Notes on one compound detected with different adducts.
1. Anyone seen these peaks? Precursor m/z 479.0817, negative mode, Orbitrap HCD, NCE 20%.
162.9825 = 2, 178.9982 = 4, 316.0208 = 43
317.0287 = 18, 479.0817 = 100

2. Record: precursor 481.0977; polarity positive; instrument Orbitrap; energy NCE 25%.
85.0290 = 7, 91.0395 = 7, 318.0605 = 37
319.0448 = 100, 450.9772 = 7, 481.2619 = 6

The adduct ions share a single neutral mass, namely 480.0890 from 479.0817 as [M-H]-, 480.0904 from 481.0977 as [M+H]+.
1. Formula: C21H20O13
2. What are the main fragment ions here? from the [M-H]- precursor, 317.0287 C15H9O8-; 316.0208 C15H8O8-
3. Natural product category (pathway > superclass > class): Shikimates and Phenylpropanoids / Flavonoids
4. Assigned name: myricetin-3-O-hexoside
5. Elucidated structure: O=c1c(OC2OC(CO)C(O)C(O)C2O)c(-c2cc(O)c(O)c(O)c2)oc2cc(O)cc(O)c12
6. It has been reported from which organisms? Betula pubescens, Betula pendula and others
